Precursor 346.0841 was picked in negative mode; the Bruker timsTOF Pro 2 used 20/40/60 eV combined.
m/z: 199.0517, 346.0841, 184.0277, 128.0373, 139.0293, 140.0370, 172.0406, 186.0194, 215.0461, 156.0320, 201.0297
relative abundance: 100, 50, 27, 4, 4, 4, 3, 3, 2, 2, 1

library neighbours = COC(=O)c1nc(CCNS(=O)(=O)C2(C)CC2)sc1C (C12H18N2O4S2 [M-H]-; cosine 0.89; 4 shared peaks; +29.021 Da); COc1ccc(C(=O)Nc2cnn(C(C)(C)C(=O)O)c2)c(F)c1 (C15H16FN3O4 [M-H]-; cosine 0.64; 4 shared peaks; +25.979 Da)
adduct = [M-H]-
candidate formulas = C19H13N3O4 (+2.2 ppm), C11H18ClN7O2S (-5.0 ppm), C14H19F2N3OS2 (-6.9 ppm); 89 CHNOPSFCl formulas within 10 ppm
formula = C19H13N3O4
groups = amide; imide; benzene ring
smiles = CN1C(=O)c2ccc(NC(=O)c3cc(-c4ccccc4)no3)cc2C1=O
